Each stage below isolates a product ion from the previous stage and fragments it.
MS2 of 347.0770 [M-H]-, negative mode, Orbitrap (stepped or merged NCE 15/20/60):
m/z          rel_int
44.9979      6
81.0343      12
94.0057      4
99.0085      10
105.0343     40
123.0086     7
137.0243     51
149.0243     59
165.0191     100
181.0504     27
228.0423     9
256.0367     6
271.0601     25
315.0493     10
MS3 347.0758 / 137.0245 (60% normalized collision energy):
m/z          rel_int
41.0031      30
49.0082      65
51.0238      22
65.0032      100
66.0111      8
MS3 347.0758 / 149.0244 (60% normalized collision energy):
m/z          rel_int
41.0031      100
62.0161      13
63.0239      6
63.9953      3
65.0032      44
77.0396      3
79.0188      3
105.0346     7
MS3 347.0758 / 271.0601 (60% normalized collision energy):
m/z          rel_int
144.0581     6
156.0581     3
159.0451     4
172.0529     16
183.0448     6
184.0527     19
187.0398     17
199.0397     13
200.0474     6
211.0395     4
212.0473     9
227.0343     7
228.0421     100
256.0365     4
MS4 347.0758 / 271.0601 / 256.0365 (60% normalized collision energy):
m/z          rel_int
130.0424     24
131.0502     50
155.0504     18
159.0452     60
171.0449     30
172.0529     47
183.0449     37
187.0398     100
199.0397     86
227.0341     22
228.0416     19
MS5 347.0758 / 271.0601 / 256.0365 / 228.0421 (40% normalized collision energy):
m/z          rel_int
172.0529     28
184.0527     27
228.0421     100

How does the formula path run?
C17H15O8-, minus C10H10O5 gives C7H5O3-
C17H15O8-, minus C9H10O5 gives C8H5O3-
C17H15O8-, minus C2H4O3 gives C15H11O5-, minus CH3 gives C14H8O5-, minus CO gives C13H8O4-
{"formula": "C17H16O8", "class": "Benzenoids > Benzene and substituted derivatives > Diphenylethers", "smiles": "c1(C(=O)O)cc(O)cc(OC)c1Oc1cc(C)cc(O)c1C(=O)OC"}
